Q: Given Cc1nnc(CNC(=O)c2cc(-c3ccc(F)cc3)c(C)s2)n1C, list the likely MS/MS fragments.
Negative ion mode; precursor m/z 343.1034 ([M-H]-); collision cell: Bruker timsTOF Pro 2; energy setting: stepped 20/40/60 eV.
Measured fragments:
strong (>30%): 191.0336
medium (5-30%): 159.0616 190.0258 343.1036
weak (<5%): 151.0625 189.0187
